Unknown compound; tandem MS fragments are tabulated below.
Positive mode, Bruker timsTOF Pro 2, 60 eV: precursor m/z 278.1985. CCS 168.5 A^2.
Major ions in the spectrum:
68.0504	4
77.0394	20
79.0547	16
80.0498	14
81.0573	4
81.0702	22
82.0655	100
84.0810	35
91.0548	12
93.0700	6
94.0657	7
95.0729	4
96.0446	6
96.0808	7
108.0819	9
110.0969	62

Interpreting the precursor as [M+H]+ gives M = 278.1985 - 1.0073, i.e. 277.1912 Da.
10 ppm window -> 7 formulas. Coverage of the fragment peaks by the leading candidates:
C11H24FN5O2 -0.6 ppm, 88%
C12H28N3O2P -2.5 ppm, 73%
C14H23N5O +3.5 ppm, 100%
Looks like C14H23N5O is the answer: fragments fit, +3.5 ppm, RDBE 6.
Formulas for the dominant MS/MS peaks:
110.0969 C7H12N+, loss of C7H12N4O
84.0810 C5H10N+, loss of C9H14N4O
82.0655 C5H8N+, loss of C9H16N4O
81.0702 C6H9+, loss of C8H15N5O
77.0394 C6H5+, loss of C8H19N5O
Rough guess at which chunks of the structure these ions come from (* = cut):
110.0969 *C1CCNC12CCC2
84.0810 *CNC1(*)CCC1
82.0655 *CNC1(*)CCC1
Final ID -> c1(CC)c(C(=O)NC2CCNC23CCC3)nnn1CC | C14H23N5O
